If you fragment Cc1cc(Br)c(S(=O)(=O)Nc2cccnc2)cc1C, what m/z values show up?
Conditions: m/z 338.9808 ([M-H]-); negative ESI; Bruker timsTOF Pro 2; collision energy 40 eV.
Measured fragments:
- 338.9811 <19> "C13H12BrN2O2S-"
- 259.0554 <18> "C13H11N2O2S-"
- 195.0923 <44>
- 194.0859 <12>
- 157.0088 <4> "C5H5N2O2S-"
- 155.9989 <11> "C5H4N2O2S-"
- 130.0672 <3>
- 118.0665 <3>
- 93.0447 <68> "C5H5N2-"
- 92.0373 <49> "C5H4N2-"
- 91.0301 <15> "C5H3N2-"
- 78.9183 <100> "Br-"
